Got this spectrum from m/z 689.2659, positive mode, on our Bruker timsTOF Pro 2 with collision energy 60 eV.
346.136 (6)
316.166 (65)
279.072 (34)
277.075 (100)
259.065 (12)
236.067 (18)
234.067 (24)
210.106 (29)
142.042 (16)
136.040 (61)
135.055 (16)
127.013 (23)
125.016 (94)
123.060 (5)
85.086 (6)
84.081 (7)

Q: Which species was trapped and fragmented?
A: [2M+H]+
Q: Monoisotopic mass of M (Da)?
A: 344.1292
Q: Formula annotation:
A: C19H21ClN2O2
Q: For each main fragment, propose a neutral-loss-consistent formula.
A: 277.075 C14H14ClN2O2+; 234.067 C13H13ClNO+; 210.106 C12H17ClN+; 142.042 C7H9ClN+; 136.040 C7H6NO2+; 135.055 C7H7N2O+; 125.016 C7H6Cl+; 84.081 C5H10N+
Q: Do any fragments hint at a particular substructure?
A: 125.016 = chlorobenzyl
Q: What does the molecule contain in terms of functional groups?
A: amide; benzene ring; pyridine; aryl chloride
Q: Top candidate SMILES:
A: Cc1cc(=O)c(C(=O)N(Cc2ccccc2Cl)C2CCCC2)c[nH]1
Q: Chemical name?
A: N-[(2-chlorophenyl)methyl]-N-cyclopentyl-6-methyl-4-oxo-1,4-dihydropyridine-3-carboxamide
